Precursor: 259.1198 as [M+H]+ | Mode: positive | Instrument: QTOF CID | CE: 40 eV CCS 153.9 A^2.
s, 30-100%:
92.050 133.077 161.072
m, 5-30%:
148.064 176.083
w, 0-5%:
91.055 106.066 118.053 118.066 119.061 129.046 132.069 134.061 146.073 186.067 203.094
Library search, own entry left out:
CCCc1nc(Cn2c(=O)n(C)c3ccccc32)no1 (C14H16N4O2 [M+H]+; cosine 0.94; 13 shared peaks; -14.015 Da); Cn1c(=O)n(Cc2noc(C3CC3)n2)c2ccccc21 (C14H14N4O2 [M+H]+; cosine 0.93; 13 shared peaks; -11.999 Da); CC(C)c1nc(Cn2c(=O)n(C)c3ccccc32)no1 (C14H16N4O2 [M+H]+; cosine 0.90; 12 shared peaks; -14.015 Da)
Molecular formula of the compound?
C13H14N4O2
Major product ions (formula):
203.094 C10H11N4O+; 161.072 C9H9N2O+; 148.064 C8H8N2O+; 133.077 C8H9N2+; 118.053 C7H6N2+
Canonical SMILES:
CCc1nc(Cn2c(=O)n(C)c3ccccc32)no1
Identity:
1-[(5-ethyl-1,2,4-oxadiazol-3-yl)methyl]-3-methyl-2,3-dihydro-1H-1,3-benzodiazol-2-one
